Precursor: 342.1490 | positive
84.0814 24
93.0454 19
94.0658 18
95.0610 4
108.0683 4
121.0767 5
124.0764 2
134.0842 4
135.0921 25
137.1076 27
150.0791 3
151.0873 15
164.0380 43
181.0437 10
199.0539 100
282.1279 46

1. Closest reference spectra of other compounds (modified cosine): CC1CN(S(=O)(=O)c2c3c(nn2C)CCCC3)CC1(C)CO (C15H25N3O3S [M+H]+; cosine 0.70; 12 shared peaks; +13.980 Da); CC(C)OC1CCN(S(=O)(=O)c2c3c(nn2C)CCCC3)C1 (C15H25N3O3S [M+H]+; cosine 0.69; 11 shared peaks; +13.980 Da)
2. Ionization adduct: [M+H]+
3. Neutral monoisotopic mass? 341.1409
4. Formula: C15H23N3O4S
5. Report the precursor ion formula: C15H24N3O4S+
6. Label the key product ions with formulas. 282.1279 C13H20N3O2S+, 199.0539 C8H11N2O2S+, 164.0380 C5H10NO3S+, 137.1076 C8H13N2+, 135.0921 C8H11N2+, 94.0658 C6H8N+, 93.0454 C5H5N2+, 84.0814 C5H10N+
7. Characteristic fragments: 84.0814 = tetrahydropyridinium (piperidine type)
8. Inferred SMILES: Cn1nc2c(c1S(=O)(=O)N1CCCCC1CC(=O)O)CCCC2
9. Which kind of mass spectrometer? Bruker timsTOF Pro 2
10. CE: 40 eV
11. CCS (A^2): 172.1
